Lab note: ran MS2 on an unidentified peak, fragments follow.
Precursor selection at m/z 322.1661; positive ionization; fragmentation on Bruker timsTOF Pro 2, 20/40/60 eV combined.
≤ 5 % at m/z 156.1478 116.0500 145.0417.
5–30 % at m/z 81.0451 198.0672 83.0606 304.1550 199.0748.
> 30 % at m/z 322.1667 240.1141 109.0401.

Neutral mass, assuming [M+H]+: 322.1661 - 1.0073 = 321.1588 Da.
The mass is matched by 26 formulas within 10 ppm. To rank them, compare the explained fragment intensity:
C18H19N5O -0.4 ppm, 94%
C11H24N5O4P +7.0 ppm, 87%
C10H23N7O3S +1.6 ppm, 82%
C10H21ClFN9 -1.3 ppm, 68%
C15H20FN5O2 -4.0 ppm, 49%
Formula C18H19N5O matches the most product ion signal (-0.4 ppm, 12 rings plus double bonds).
So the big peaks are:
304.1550 C18H18N5+, loss of water (H2O)
240.1141 C14H14N3O+, loss of C4H6N2
199.0748 C11H9N3O+, loss of C7H11N2
198.0672 C11H8N3O+, loss of C7H12N2
109.0401 C5H5N2O+, loss of C13H15N3
83.0606 C4H7N2+, loss of C14H13N3O
81.0451 C4H5N2+, loss of C14H15N3O
Candidate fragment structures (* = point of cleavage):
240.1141 *C(=O)Nc1ccccc1-c1ncc2n1CCCC2
199.0748 *c1ccccc1NC(=O)c1cncn1C
198.0672 *c1ccccc1NC(=O)c1cncn1C
109.0401 *C(=O)c1cncn1C
Taken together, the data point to N-(2-{5H,6H,7H,8H-imidazo[1,5-a]pyridin-3-yl}phenyl)-1-methyl-1H-imidazole-5-carboxamide (C18H19N5O; c1ccc(NC(=O)c2cncn2C)c(-c2ncc3n2CCCC3)c1).
Alternative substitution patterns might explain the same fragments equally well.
